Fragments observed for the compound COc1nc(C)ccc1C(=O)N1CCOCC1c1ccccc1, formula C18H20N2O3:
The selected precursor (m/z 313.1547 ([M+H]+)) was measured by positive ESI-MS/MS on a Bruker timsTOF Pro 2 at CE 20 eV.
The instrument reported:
136.0403/26 C7H6NO2+
149.0719/61 C8H9N2O+
150.0559/727 C8H8NO2+
179.0827/20 C9H11N2O2+
193.0983/749 C10H13N2O2+
313.1549/1000 C18H21N2O3+
Ion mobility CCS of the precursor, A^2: 172.2
